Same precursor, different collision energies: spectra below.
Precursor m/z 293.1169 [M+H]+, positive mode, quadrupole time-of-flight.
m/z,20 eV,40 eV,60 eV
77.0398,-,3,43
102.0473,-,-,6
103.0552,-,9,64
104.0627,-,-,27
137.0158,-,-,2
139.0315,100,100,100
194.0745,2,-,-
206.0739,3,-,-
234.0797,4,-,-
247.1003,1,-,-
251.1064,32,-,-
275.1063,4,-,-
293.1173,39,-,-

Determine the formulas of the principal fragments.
251.1064 C12H16ClN4+; 139.0315 C8H8Cl+; 104.0627 C8H8+; 103.0552 C8H7+; 77.0398 C6H5+
Formula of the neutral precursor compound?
C14H17ClN4O
Annotation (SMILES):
CC(=O)NCCc1cn(Cc2ccc(Cl)c(C)c2)nn1
